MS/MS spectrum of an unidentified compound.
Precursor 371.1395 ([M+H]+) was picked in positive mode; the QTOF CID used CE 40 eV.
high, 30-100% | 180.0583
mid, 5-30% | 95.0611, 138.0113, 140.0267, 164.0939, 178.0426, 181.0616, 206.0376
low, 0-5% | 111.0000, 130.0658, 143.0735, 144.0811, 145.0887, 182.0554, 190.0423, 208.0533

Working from [M+H]+: M = 371.1395 - 1.0073 = 370.1322 Da.
Elemental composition C18H19ClN6O (+3.6 ppm, RDBE 12), picked from 106 formulas within 10 ppm.
Fragment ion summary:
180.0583 C10H11ClN+, loss of C8H9N5O
178.0426 C10H9ClN+, loss of C8H11N5O
164.0939 C7H10N5+, loss of C11H10ClNO
140.0267 C7H7ClN+, loss of C11H13N5O
138.0113 C7H5ClN+, loss of C11H15N5O
Fragment-to-structure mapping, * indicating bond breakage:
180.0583 *C1CCN(c2ccccc2Cl)C1
178.0426 *C1CCN(c2ccccc2Cl)C1
Match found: C18H19ClN6O / c1(N2CCC(c3nc(-c4cnc(N(C)C)cn4)no3)C2)ccccc1Cl
